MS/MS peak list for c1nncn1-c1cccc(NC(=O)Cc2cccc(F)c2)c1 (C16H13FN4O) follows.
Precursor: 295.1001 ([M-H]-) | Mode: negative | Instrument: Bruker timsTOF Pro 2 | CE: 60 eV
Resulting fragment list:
mz,intensity
68.0245,3
89.0398,72
109.0457,100
132.0573,13
135.0268,3
158.0349,7
159.0669,3
CCS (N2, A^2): 172.9
